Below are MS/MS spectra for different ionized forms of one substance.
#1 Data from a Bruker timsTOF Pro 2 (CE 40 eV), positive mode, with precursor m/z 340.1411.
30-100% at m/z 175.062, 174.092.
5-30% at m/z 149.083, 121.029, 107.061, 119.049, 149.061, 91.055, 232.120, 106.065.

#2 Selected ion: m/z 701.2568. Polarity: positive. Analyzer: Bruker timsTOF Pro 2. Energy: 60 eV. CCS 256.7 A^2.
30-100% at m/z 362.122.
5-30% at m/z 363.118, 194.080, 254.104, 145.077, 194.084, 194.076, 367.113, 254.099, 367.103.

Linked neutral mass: 339.1338 from 340.1411 as [M+H]+; 339.1338 from 701.2568 as [2M+Na]+
FORMULA: C17H17N5O3
FRAGMENTS: from the [M+H]+ precursor, 175.062 C8H7N4O+, 149.083 C7H9N4+, 149.061 C9H9O2+, 121.029 C7H5O2+, 119.049 C8H7O+
SMILES: Cc1cc(C)n2nc(C(=O)NCC3COc4ccccc4O3)nc2n1
